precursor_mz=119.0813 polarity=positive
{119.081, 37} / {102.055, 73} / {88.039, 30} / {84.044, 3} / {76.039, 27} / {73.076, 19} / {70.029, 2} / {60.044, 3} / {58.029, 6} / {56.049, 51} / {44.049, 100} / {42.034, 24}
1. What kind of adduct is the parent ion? [M+H]+
2. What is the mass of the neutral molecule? 118.0742
3. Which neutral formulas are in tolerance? C4H10N2O2 (-1.7 ppm)
4. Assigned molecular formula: C4H10N2O2
5. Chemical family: Carboxylic acids and derivatives
6. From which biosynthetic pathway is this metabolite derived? Amino acids and Peptides; Small peptides; Aminoacids
7. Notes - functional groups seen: carboxylic acid, primary amine, secondary amine
8. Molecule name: alpha-Amino-beta-methylaminopropionic acid
9. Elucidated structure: CNCC(N)C(=O)O
10. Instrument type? Orbitrap ID-X, MSn scans merged into one pseudo-MS2
11. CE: stepped or merged NCE 15/20/40/60
